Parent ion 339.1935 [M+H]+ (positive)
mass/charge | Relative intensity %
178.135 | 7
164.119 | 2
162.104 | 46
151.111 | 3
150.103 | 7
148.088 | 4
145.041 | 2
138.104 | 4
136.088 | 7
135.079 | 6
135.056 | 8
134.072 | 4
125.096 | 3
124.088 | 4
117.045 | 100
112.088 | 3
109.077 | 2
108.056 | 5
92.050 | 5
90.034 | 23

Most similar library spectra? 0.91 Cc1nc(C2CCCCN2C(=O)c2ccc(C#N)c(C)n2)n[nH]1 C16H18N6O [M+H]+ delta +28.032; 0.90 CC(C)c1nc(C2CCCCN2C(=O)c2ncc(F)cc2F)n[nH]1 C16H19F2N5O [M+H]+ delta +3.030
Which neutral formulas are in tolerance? C18H22N6O (+2.1 ppm), C14H30N2O5S (-3.9 ppm), C22H26O3 (-5.8 ppm), C17H26N2O5 (+6.1 ppm); 35 CHNOPSFCl formulas within 10 ppm
Best-fit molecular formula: C18H22N6O
Structural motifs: amide, nitrile, pyridine, piperidine
Structural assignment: C(C)(C)c1nc(C2CCCCN2C(=O)c2ccc(C#N)c(C)n2)n[nH]1
Instrument: Bruker timsTOF Pro 2
Collision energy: 60 eV
CCS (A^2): 186.8
